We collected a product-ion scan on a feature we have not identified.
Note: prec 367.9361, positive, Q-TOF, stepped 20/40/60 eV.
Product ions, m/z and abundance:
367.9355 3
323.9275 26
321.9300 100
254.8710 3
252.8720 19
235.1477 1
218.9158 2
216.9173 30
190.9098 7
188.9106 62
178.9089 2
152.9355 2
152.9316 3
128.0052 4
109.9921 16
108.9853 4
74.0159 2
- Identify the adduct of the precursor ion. [M+H]+
- Ion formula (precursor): C11H12BrClNO4S+
- Formula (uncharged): C11H11BrClNO4S
- Degrees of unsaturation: 6
- Which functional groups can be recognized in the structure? carboxylic acid; sulfonamide; benzene ring; pyrrolidine; aryl chloride; aryl bromide
- Structure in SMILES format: O=C(O)C1CCCN1S(=O)(=O)c1cccc(Br)c1Cl
